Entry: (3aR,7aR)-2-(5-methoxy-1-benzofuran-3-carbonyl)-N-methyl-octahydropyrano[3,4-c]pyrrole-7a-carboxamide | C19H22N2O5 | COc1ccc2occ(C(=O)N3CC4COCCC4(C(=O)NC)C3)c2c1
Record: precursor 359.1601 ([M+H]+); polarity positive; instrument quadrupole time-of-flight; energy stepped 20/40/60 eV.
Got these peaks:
104.026 2 C7H4O+
119.049 14 C8H7O+
126.092 5 C7H12NO+
147.044 16 C9H7O2+
160.016 10
167.118 14 C9H15N2O+
175.039 100 C10H7O3+
183.113 2 C9H15N2O2+
300.123 3 C17H18NO4+
359.161 29 C19H23N2O5+
CCS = 184.3
